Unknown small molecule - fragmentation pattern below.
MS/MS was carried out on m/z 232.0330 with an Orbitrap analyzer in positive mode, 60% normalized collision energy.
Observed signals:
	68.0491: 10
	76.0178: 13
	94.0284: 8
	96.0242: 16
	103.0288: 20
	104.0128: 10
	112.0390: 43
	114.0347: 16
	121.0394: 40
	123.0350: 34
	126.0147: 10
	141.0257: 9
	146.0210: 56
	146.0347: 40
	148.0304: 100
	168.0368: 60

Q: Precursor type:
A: [M+H]+
Q: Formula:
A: C8H4F3N3O2
Q: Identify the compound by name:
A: 8-(trifluoromethyl)-[1,2,4]triazolo[4,3-a]pyridine-3-carboxylic acid
Q: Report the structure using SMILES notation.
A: FC(F)(F)c1cccn2c(C(=O)O)nnc12
